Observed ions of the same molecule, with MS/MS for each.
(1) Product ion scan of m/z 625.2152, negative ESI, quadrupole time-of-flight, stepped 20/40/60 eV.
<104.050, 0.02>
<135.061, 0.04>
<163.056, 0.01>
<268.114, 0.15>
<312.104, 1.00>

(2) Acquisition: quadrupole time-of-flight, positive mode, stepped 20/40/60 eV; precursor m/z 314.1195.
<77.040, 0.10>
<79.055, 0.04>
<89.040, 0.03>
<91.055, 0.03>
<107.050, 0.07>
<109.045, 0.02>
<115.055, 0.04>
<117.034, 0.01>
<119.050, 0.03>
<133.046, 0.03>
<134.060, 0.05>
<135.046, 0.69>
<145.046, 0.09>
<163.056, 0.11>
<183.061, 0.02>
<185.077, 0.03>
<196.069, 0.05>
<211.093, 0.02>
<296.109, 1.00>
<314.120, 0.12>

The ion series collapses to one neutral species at 313.1112 from 625.2152 as [2M-H]-, 313.1122 from 314.1195 as [M+H]+.
{"formula": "C18H16FNO3", "fragments": "from the [2M-H]- precursor, 312.104 C18H15FNO3-, 268.114 C17H15FNO-, 135.061 C9H8F-", "smiles": "O=C(O)c1cccc(CNC(=O)C2CC2c2ccc(F)cc2)c1", "name": "3-({[2-(4-fluorophenyl)cyclopropyl]formamido}methyl)benzoic acid"}
